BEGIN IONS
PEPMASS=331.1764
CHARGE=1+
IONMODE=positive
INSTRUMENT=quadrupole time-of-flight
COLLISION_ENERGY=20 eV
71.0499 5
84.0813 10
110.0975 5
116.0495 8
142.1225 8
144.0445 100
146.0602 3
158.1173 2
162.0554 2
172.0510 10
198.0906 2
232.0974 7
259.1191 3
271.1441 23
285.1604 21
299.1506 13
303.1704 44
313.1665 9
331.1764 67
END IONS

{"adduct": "[M+H]+", "precursor_ion": "C17H23N4O3+", "neutral_losses": "H2O (water) to 313.1665, CH4O (methanol) to 299.1506", "formula": "C17H22N4O3", "rdbe": "9", "groups": "amide; methoxy; benzene ring; morpholine", "smiles": "COCC1CN(C(=O)c2cccc(-n3ccnn3)c2)CC(C)(C)O1"}
